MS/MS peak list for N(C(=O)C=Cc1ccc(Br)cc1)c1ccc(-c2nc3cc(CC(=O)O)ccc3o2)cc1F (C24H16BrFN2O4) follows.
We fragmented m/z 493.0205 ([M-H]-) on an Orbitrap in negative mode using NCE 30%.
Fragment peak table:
78.9184; 100%
293.0558; 4%
429.0233; 13%
473.0132; 29%
